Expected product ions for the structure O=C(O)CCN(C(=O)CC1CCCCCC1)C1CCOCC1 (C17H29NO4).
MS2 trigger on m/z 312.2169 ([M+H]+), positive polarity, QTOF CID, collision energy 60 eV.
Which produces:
# | Mass | I(rel) [%]
--- | --- | ---
1 | 69.071 | 73.1
2 | 70.066 | 42.9
3 | 84.045 | 92.2
4 | 85.066 | 37.1
5 | 95.086 | 14.9
6 | 97.102 | 43.7
7 | 102.056 | 21.3
8 | 114.091 | 100.0
